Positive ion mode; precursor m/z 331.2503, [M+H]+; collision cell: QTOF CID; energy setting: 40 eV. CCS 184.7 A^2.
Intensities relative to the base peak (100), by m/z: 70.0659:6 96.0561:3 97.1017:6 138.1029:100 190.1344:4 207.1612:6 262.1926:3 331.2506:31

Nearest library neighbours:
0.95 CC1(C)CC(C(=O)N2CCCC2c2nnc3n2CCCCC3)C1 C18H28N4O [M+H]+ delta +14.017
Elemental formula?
C19H30N4O
Which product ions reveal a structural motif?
70.0659 = pyrrolinium (proline/pyrrolidine immonium)
Name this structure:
1-cycloheptanecarbonyl-2-{5H,6H,7H,8H,9H-[1,2,4]triazolo[4,3-a]azepin-3-yl}pyrrolidine
Enter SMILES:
O=C(C1CCCCCC1)N1CCCC1c1nnc2n1CCCCC2
